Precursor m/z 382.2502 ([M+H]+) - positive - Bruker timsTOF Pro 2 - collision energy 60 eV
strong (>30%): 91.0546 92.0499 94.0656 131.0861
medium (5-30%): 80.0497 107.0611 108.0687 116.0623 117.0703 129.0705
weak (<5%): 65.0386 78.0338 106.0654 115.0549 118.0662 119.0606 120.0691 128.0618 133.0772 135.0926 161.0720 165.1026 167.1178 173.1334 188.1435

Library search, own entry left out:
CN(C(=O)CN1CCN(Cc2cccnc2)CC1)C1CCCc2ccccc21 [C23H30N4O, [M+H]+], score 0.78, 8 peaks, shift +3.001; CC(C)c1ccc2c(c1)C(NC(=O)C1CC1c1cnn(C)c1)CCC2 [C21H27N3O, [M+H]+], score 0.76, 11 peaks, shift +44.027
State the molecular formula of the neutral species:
C23H31N3O2
What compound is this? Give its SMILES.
COCCN(Cc1cccnc1)C(=O)NC1CCCc2ccc(C(C)C)cc21
Can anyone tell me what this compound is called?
3-(2-methoxyethyl)-1-[(1R)-7-(propan-2-yl)-1,2,3,4-tetrahydronaphthalen-1-yl]-3-[(pyridin-3-yl)methyl]urea
